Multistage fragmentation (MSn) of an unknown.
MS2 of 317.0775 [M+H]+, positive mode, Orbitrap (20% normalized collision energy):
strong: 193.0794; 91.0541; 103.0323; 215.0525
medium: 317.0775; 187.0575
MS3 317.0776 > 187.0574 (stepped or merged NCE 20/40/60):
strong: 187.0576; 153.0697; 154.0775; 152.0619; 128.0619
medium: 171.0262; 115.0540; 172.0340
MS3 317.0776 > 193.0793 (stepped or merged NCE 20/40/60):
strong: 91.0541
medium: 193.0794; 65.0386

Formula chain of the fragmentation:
C16H17N2OS2+ -(C6H4OS)-> C10H13N2S+
FORMULA: C16H16N2OS2
SMILES: O=C(Cc1cccs1)N1CCN=C1SCc1ccccc1
